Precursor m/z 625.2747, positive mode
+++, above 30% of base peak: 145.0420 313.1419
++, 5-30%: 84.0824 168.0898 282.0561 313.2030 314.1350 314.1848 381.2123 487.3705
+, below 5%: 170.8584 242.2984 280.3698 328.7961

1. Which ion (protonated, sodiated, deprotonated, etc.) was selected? [2M+H]+
2. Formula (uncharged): C15H16N6O2
3. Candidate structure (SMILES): COC1CC(c2ncn[nH]2)N(C(=O)c2cccc3[nH]ncc23)C1
4. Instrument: Bruker timsTOF Pro 2
5. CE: 40 eV
6. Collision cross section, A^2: 258.7
